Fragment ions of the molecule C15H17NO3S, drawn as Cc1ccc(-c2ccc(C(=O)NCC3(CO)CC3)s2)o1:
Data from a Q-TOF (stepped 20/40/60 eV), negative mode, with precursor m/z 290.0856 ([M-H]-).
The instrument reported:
Tall:
126.0563 163.0220
Medium:
135.0281
Short:
290.0814
